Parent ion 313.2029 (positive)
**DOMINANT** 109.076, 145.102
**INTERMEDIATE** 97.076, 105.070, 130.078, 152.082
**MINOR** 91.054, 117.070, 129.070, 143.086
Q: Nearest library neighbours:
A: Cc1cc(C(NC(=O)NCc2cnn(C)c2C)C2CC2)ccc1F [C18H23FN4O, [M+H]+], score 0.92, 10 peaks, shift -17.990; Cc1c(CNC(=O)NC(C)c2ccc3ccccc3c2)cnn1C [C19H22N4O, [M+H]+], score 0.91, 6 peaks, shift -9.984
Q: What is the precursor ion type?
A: [M+H]+
Q: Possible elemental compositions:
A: C18H24N4O (+2.0 ppm), C18H32S2 (+3.5 ppm), C12H26F2N4O3 (-5.4 ppm), C13H24F4N4 (+6.1 ppm), C11H21FN10 (+6.9 ppm); 20 CHNOPSFCl formulas within 10 ppm
Q: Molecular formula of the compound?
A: C18H24N4O
Q: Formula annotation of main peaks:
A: 152.082 C7H10N3O+, 145.102 C11H13+, 109.076 C6H9N2+
Q: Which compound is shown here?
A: 1-[(1,5-dimethyl-1H-pyrazol-4-yl)methyl]-3-(2,6-dimethyl-2,3-dihydro-1H-inden-1-yl)urea
Q: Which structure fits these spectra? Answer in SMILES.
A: Cc1ccc2c(c1)C(NC(=O)NCc1cnn(C)c1C)C(C)C2
Q: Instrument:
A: Bruker timsTOF Pro 2
Q: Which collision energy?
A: 40 eV
Q: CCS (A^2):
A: 185.1
